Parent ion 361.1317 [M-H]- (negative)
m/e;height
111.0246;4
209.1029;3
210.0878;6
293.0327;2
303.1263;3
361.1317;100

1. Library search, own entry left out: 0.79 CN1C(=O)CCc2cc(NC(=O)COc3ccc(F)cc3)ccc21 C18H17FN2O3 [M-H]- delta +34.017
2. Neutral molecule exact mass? 362.1390
3. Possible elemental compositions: C17H19FN4O4 (-0.2 ppm), C18H20F2N4S (+3.6 ppm), C15H24FN2O5P (-4.7 ppm); 50 CHNOPSFCl formulas within 5 ppm
4. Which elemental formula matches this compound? C17H19FN4O4
5. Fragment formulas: 303.1263 C15H16FN4O2-, 111.0246 C6H4FO-
6. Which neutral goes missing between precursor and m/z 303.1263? C2H2O2
7. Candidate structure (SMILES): Cn1ncc(NC(=O)COc2ccc(F)cc2)c(N2CCOCC2)c1=O
8. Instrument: Orbitrap ID-X
9. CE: NCE 20
